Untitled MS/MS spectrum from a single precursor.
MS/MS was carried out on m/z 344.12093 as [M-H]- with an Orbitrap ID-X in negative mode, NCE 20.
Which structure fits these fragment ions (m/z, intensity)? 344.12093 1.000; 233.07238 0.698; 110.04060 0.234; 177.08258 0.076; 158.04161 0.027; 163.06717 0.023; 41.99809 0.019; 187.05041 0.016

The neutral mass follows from [M-H]- as 344.12093 + 1.0073 = 345.1282 Da.
36 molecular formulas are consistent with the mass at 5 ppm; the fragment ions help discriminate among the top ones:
C8H15F4N9O2 -0.8 ppm, 100%
C18H17F2N3O2 -2.0 ppm, 100%
C13H20FN5O3S +3.2 ppm, 100%
Both C18H17F2N3O2 and C8H15F4N9O2 annotate the same product ions, yet the formula is C18H17F2N3O2 (-2.0 ppm, RDBE 11).
Fragment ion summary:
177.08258 C10H10FN2-, loss of C8H6FNO2
110.04060 C6H5FN-, loss of C12H11FN2O2
Substructures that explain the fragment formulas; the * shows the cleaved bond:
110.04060 *Nc1ccc(F)cc1
Structure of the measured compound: 3-[1-(4-FLUORO-3-METHYLPHENYL)-2-OXOPYRROLIDIN-3-YL]-1-(4-FLUOROPHENYL)UREA, C18H17F2N3O2, Cc1cc(N2CCC(NC(=O)Nc3ccc(F)cc3)C2=O)ccc1F.
